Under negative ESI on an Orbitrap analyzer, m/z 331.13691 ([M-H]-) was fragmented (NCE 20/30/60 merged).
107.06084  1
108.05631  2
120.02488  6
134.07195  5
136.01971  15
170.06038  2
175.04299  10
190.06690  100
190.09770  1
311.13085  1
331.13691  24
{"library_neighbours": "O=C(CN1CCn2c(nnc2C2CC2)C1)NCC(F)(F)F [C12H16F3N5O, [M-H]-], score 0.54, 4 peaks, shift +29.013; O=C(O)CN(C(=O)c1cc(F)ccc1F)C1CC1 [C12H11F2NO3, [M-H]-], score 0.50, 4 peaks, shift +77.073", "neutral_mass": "332.1449", "formula": "C17H18F2N4O", "name": "N-(2,4-difluorophenyl)-1-(6-methylpyridazin-3-yl)piperidine-3-carboxamide", "smiles": "Cc1ccc(N2CCCC(C(=O)Nc3ccc(F)cc3F)C2)nn1"}
